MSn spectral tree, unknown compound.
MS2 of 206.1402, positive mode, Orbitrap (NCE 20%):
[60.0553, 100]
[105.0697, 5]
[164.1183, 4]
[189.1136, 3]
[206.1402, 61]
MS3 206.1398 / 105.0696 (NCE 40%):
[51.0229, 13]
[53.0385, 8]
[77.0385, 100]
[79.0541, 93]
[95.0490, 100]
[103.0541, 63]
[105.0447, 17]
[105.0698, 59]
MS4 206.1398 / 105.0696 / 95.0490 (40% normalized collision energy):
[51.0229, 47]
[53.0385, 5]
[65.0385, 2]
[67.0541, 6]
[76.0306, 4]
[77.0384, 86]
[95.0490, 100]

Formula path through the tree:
C10H16N5+, minus C2H7N5 gives C8H9+
How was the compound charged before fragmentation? [M+H]+
Formula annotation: C10H15N5
SMILES: NC(N)=NC(N)=NCCc1ccccc1
Proper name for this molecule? Phenformin
